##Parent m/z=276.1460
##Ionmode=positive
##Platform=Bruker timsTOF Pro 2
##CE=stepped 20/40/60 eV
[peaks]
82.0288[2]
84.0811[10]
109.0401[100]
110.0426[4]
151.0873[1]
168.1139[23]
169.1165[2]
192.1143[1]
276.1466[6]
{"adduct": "[M+H]+", "formula": "C13H17N5O2", "smiles": "Cc1[nH]ncc1C(=O)NC1CCCC1Oc1cn[nH]c1"}
